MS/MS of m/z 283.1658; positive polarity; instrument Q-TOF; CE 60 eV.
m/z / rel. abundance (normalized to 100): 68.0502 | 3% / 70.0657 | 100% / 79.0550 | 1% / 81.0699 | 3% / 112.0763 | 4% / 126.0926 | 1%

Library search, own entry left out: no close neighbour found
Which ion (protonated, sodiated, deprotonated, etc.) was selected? [M+H]+
Neutral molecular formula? C14H22N2O4
Annotate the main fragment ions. 112.0763 C6H10NO+, 81.0699 C6H9+, 70.0657 C4H8N+
Structure, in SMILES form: CC(=O)N1CCCC1C(=O)NC1CCC(C(=O)O)CC1
